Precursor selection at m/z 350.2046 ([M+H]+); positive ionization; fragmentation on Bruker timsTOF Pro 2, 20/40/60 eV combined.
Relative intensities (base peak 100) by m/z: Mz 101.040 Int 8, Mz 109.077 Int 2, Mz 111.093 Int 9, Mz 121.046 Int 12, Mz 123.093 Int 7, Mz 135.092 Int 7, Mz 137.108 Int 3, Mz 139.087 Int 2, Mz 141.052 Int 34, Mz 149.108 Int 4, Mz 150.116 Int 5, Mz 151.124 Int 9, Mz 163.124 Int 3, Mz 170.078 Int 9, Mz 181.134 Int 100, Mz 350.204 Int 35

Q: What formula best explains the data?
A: C19H25F2N3O
Q: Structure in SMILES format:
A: Cc1nn(C)c(C)c1C1OCCC1CNC(C)c1cc(F)ccc1F
